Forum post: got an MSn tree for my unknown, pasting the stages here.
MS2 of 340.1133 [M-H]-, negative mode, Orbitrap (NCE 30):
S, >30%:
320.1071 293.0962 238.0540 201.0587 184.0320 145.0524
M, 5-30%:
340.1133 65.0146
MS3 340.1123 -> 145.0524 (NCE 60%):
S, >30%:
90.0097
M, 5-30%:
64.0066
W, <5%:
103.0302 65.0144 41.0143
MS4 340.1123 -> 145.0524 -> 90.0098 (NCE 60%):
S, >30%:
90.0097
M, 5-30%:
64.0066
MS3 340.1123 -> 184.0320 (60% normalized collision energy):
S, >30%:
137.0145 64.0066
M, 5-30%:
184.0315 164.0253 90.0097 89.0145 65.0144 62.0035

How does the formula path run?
C16H12F2N7- -(C6H9FN4)-> C10H3FN3-
1. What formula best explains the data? C16H13F2N7
2. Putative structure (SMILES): c1(-n2nc(CC)c(C#N)c2N)cc(Nc2c(F)cccc2F)ncn1
